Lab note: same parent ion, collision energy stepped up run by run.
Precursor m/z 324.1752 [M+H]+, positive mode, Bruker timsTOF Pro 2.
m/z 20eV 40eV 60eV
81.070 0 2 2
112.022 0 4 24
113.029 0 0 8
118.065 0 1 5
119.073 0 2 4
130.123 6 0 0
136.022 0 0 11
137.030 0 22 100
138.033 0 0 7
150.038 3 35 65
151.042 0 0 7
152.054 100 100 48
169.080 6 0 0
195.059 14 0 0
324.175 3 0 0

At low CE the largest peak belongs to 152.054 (C8H10NS+); by high CE, 137.030 (C7H7NS+) is largest.
Q: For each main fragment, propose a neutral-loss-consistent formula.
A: 195.059 C9H11N2OS+, 152.054 C8H10NS+, 150.038 C8H8NS+, 137.030 C7H7NS+, 136.022 C7H6NS+, 112.022 C5H6NS+
Q: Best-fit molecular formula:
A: C16H25N3O2S
Q: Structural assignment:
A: COCC1(CNC(=O)NC(c2ncc(C)s2)C2CC2)CCC1
